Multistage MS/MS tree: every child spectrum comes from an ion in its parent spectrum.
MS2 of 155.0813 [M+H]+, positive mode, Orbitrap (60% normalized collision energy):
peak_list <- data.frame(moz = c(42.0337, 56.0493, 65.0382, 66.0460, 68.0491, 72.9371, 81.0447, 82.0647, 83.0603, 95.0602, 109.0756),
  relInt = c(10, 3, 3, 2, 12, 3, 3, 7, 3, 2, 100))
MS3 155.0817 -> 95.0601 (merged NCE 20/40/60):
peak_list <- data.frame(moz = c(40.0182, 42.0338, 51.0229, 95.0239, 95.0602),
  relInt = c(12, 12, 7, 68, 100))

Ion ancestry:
C7H11N2O2+ -(C2H4O2)-> C5H7N2+
1. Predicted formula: C7H10N2O2
2. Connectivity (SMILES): OC(=O)Cc1cc(C)nn1C
